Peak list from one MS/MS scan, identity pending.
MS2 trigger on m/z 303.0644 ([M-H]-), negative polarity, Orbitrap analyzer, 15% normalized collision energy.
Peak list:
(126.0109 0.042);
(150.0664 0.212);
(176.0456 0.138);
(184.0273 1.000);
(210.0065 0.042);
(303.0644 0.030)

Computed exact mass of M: 304.0727
State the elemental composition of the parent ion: C14H12ClN4O2-
Write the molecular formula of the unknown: C14H13ClN4O2
Proposed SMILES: O=C(NNC(=O)Nc1ccc(Cl)cc1)Nc1ccccc1
